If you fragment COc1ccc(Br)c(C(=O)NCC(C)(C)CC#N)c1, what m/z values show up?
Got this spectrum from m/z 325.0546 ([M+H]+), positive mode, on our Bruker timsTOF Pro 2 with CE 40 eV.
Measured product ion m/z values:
212.956[1.00] C8H6BrO2+; 184.960[0.61] C7H6BrO+; 78.046[0.30] C6H6+; 169.937[0.20] C6H3BrO+; 154.950[0.17] C6H4Br+; 114.092[0.08] C6H12NO+; 77.039[0.07] C6H5+; 156.965[0.03] C6H6Br+
